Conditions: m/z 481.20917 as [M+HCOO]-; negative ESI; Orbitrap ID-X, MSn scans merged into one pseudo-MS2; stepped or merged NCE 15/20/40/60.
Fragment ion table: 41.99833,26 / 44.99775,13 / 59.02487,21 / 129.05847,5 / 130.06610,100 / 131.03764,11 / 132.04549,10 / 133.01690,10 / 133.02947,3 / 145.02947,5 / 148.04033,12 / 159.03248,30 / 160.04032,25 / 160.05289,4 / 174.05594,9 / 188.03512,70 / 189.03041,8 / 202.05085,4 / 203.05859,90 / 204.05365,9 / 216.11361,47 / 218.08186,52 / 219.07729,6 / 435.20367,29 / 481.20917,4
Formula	C24H28N4O4
Smiles	COc1ccc(N2CC(NC(=O)NCCn3c(C)cc4ccccc43)CC2=O)cc1OC
